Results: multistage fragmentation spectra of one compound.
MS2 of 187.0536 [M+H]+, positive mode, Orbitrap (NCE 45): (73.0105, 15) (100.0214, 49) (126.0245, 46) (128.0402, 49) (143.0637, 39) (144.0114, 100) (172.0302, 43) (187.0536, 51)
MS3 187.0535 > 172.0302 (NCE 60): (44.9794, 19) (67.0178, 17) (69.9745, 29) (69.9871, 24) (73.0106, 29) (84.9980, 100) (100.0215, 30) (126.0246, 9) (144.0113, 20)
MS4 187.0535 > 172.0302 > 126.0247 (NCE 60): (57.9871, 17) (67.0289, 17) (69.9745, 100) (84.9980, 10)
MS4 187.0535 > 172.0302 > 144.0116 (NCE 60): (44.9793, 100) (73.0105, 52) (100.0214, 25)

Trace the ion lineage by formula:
C7H11N2O2S+ -(CH3)-> C6H8N2O2S+ -(CH2O2)-> C5H6N2S+
C7H11N2O2S+ -(CH3)-> C6H8N2O2S+ -(CH2N)-> C5H6NO2S+
Question: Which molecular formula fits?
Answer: C7H10N2O2S
Question: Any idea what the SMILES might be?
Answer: Cc1nc(N(C)C)sc1C(=O)O
